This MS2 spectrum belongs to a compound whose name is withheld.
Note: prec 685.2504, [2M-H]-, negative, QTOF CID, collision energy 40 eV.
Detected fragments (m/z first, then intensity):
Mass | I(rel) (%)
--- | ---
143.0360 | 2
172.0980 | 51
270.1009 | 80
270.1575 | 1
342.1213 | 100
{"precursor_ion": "C30H43Cl2N6O8-", "fragments": "270.1009 C12H17ClN3O2-; 172.0980 C8H14NO3-", "formula": "C15H22ClN3O4", "rdbe": "6", "groups": "carboxylic acid; amide; pyrazole; aryl chloride", "smiles": "Cc1nn(CC(=O)N(CCC(=O)O)C2CCOCC2)c(C)c1Cl"}
